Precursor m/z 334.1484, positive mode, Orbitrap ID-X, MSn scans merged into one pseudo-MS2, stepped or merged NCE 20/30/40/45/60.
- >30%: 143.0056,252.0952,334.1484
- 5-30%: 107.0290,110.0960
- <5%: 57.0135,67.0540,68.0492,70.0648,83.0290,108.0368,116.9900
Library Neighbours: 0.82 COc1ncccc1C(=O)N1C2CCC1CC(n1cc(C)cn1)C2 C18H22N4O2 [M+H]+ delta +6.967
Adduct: [M+H]+
Candidate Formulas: C18H21ClFN3 (+1.0 ppm), C13H26F3NOS2 (+1.0 ppm), C8H19ClF3N9 (+2.2 ppm), C15H22ClF2N3O (-2.5 ppm), C16H25F2NS2 (+4.4 ppm); 23 CHNOPSFCl formulas within 5 ppm
Formula: C18H21ClFN3
Fragments: 252.0952 C14H16ClFN+; 143.0056 C7H5ClF+; 110.0960 C7H12N+; 107.0290 C7H4F+
Smiles: Cc1cnn(C2CC3CCC(C2)N3Cc2c(F)cccc2Cl)c1
